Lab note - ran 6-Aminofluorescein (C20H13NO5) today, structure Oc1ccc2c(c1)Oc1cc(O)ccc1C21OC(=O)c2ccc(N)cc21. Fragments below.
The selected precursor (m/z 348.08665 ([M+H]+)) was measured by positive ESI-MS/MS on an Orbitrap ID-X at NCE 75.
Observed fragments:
246.09248,57
274.08734,52 C18H12NO2+
302.08295,100 C19H12NO3+
304.09799,66 C19H14NO3+
